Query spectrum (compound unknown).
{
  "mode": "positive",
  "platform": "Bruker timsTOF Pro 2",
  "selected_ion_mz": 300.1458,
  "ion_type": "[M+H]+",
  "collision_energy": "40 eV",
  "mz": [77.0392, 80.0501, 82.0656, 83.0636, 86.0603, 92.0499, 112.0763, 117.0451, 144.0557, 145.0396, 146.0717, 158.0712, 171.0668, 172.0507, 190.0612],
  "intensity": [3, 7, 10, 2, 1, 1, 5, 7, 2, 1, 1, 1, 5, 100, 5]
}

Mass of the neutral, [M+H]+ basis: 300.1458 - 1.0073 = 299.1385 Da
Accurate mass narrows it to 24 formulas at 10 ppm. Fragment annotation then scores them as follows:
C15H17N5O2 +1.0 ppm, 99%
C10H18ClN9 +3.9 ppm, 94%
C13H16F3N5 +9.2 ppm, 92%
Since C15H17N5O2 explains more fragment intensity than any rival, it was chosen (+1.0 ppm, RDBE 10).
Explained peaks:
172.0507 C9H6N3O+, loss of C6H12N2O
171.0668 C9H7N4+, loss of C6H11NO2
112.0763 C6H10NO+, loss of C9H8N4O
82.0656 C5H8N+, loss of C10H10N4O2
80.0501 C5H6N+, loss of C10H12N4O2
Fragment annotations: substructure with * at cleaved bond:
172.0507 *C(=O)c1ncn(-c2ccccc2)n1
112.0763 *CC(C*)NC1COC1
Formula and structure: C15H17N5O2; N(C1COC1)C1CN(C(=O)c2ncn(-c3ccccc3)n2)C1
Other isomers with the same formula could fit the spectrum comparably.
